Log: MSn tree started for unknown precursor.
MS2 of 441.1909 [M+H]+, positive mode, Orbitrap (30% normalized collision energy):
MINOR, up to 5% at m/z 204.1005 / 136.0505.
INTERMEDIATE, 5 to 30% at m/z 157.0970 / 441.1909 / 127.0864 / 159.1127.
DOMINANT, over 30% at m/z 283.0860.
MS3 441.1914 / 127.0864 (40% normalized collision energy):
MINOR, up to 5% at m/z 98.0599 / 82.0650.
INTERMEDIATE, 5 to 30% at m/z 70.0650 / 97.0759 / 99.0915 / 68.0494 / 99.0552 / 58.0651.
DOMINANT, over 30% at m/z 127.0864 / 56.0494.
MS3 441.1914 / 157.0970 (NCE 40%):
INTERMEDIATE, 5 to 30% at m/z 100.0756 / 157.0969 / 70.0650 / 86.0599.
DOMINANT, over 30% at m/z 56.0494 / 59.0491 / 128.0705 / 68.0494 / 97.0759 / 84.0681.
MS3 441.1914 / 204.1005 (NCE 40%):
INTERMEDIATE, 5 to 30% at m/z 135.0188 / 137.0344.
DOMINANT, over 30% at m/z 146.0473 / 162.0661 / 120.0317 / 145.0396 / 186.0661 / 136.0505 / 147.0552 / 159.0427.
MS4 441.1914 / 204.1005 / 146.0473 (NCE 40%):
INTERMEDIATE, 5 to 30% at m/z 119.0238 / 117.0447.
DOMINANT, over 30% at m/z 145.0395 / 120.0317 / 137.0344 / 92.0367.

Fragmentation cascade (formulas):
C18H29N6O5S+, minus C12H18N4O4S gives C6H11N2O+
C18H29N6O5S+, minus C11H16N4O3S gives C7H13N2O2+
C18H29N6O5S+, minus C8H17N2O4S gives C10H12N4O+, minus C2H6N2 gives C8H6N2O+
Deduce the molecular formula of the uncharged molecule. C18H28N6O5S. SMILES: COCCN1CCN(C(=O)Nc2ccc(N3CCN(S(C)(=O)=O)CC3)nc2)CC1=O.
